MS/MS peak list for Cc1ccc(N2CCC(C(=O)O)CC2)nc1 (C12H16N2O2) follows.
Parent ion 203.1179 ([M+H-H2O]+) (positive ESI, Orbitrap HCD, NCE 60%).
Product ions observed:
major: 65.0382	92.0491	110.0597	121.0757
moderate: 55.0539	67.0541	82.0648	93.0570	109.0756	133.0753	147.0914
